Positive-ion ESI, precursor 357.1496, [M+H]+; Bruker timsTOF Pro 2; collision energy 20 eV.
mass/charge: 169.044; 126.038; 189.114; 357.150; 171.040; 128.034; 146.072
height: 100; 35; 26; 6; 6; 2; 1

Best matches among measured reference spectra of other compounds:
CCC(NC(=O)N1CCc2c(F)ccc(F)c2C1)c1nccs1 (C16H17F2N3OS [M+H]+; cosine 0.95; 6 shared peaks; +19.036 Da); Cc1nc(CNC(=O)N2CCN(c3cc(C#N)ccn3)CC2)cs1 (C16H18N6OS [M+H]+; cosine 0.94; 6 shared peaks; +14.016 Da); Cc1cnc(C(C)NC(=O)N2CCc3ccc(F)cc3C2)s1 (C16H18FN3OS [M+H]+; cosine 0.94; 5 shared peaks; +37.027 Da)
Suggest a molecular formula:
C17H20N6OS
Ion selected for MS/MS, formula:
C17H21N6OS+
MS2 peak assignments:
189.114 C10H13N4+, 169.044 C7H9N2OS+, 126.038 C6H8NS+
Lost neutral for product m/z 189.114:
C7H8N2OS
Give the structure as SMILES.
c1(N2CCN(C(=O)NC(C)c3nc(C)cs3)CC2)ccc(C#N)cn1
